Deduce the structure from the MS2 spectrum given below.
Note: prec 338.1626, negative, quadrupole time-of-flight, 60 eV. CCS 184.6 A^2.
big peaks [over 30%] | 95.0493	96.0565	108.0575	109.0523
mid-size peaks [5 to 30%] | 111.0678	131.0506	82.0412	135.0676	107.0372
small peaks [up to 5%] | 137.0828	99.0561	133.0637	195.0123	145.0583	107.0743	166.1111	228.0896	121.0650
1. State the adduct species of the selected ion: [M-H]-
2. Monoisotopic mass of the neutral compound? 339.1695
3. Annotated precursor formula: C18H20N5O2-
4. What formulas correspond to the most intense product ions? 131.0506 C9H7O-; 111.0678 C4H7N4-; 109.0523 C4H5N4-; 108.0575 C5H6N3-; 96.0565 C4H6N3-
5. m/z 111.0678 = C4H7N4-
6. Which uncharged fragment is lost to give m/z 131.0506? C9H13N5O
7. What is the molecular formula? C18H21N5O2
8. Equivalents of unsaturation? 11
9. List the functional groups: amide, tertiary amine, benzene ring, furan
10. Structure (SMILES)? CNC(=O)C1Cn2c(C)nnc2CN1Cc1c(C)oc2ccccc12
